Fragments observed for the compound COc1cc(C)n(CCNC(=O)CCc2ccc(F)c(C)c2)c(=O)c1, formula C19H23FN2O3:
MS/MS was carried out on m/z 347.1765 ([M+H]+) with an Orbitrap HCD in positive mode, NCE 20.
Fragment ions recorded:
MEDIUM [5-30%]: [140.070 / 166.086 / 183.113 / 347.176]
LARGE [>30%]: [208.113]
